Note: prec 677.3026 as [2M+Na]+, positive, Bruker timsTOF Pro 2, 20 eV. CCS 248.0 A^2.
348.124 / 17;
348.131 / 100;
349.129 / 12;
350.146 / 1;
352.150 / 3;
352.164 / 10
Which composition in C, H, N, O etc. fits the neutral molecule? C18H21N3O3.
